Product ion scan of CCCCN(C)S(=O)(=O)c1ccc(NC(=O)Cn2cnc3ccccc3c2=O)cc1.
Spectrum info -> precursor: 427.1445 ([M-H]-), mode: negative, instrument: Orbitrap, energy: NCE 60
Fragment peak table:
145.0399 100
159.0556 30
155.0038 14
277.0849 10
92.0500 9
107.0370 6
41.9980 6
131.0608 6
